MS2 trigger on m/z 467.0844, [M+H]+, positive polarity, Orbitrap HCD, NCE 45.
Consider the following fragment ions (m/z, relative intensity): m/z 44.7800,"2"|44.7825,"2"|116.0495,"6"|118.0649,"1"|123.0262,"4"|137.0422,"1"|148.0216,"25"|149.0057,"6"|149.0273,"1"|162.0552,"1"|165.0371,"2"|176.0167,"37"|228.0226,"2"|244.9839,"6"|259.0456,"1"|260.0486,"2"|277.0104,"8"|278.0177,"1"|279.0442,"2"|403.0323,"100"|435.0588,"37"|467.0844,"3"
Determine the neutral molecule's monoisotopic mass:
466.0769
What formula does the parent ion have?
C22H19N4O4S2+
List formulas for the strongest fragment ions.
435.0588 C21H15N4O3S2+, 403.0323 C20H11N4O2S2+
Deduce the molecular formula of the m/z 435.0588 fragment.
C21H15N4O3S2+
Neutral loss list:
CH4O (methanol) to 435.0588
Proposed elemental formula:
C22H18N4O4S2
Calculate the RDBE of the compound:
16
Functional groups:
methoxy, carbamate, benzene ring, thiazole
Candidate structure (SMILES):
COC(=O)Nc1sc(-c2nc(-c3ccccc3)c(NC(=O)OC)s2)nc1-c1ccccc1
